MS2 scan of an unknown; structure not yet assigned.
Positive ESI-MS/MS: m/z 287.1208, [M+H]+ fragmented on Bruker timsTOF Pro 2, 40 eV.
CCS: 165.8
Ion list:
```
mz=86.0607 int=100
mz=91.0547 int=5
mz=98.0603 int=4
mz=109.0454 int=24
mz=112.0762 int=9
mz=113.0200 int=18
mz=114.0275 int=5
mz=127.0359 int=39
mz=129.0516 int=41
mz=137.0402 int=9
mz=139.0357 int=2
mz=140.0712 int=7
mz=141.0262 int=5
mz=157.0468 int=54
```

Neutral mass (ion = [M+H]+): 287.1208 - 1.0073 = 286.1135 Da.
There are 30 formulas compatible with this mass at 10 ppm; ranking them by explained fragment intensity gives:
C13H16F2N2O3 +2.2 ppm, 100%
C8H22N4O3S2 +0.7 ppm, 68%
C7H17F2N6O2P +5.8 ppm, 54%
C13H19FN2O2S -5.6 ppm, 50%
C13H16F2N2O3 accounts for m/z 114.0275 as C6H4F2+, something the runner-up C8H22N4O3S2 cannot do.
C13H16F2N2O3 was retained as the molecular formula: +2.2 ppm, RDBE 6, best fragment agreement.
Diagnostic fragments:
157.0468 C8H7F2O+, loss of C5H10N2O2
137.0402 C8H6FO+, loss of C5H11FN2O2
129.0516 C7H7F2+, loss of C6H10N2O3
127.0359 C7H5F2+, loss of C6H12N2O3
114.0275 C6H4F2+, loss of C7H13N2O3
113.0200 C6H3F2+, loss of C7H14N2O3
112.0762 C6H10NO+, loss of C7H7F2NO2
98.0603 C5H8NO+, loss of C8H9F2NO2
86.0607 C4H8NO+, loss of C9H9F2NO2
Fragment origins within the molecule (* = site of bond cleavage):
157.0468 *C(C)Oc1ccc(F)c(F)c1
114.0275 *c1ccc(F)c(F)c1
113.0200 *c1ccc(F)c(F)c1
112.0762 *CCCNC(=O)C(*)C
Formula C13H16F2N2O3 - structure Fc1cc(OC(C)C(=O)NCCCC(N)=O)ccc1F.
